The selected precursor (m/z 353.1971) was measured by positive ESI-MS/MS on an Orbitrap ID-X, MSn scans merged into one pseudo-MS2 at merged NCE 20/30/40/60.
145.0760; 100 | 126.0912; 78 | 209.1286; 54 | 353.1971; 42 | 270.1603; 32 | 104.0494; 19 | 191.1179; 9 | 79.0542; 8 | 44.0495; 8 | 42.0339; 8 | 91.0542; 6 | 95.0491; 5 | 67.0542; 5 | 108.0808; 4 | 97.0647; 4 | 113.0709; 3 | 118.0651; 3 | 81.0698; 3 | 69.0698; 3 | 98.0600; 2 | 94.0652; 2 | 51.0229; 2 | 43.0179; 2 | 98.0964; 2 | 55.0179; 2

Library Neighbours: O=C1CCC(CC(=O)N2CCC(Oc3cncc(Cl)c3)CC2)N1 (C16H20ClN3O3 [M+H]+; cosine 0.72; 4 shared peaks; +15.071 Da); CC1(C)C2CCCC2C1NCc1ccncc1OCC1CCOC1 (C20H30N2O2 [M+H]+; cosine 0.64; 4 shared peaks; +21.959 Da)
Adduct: [M+H]+
Formula: C20H24N4O2
Fragments: 270.1603 C16H20N3O+, 209.1286 C11H17N2O2+, 145.0760 C9H9N2+, 126.0912 C7H12NO+, 104.0494 C7H6N+
Rdbe: 11
Smiles: Cc1cc(CNC2CC(Cn3ccnc3-c3ccccc3)CC2O)no1
